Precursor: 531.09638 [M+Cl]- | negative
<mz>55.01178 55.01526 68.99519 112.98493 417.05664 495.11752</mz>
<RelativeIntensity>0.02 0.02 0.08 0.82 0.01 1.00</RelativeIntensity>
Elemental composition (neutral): C24H16F4N6O2
Assign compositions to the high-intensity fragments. 495.11752 C24H15F4N6O2-; 68.99519 CF3-
Instrument: Orbitrap ID-X
Collision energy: 20% (normalized)
